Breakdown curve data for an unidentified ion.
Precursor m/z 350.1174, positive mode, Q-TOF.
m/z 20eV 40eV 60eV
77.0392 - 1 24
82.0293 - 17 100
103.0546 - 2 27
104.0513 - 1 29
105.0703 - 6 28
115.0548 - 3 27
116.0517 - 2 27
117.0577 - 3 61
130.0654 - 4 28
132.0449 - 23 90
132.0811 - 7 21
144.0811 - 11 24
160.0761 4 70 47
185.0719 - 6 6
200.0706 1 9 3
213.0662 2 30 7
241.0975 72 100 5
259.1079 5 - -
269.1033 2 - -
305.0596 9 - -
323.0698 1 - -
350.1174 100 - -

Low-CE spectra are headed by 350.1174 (C16H20N3O4S+); high-CE spectra are headed by 82.0293 (C4H4NO+).
1. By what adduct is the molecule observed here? [M+H]+
2. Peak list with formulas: 241.0975 C14H13N2O2+; 213.0662 C12H9N2O2+; 160.0761 C10H10NO+; 144.0811 C10H10N+; 132.0811 C9H10N+; 130.0654 C9H8N+; 115.0548 C9H7+; 105.0703 C8H9+
3. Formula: C16H19N3O4S
4. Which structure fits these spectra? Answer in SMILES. Cc1cc(C(=O)N2CCCc3ccc(S(=O)(=O)N(C)C)cc32)on1
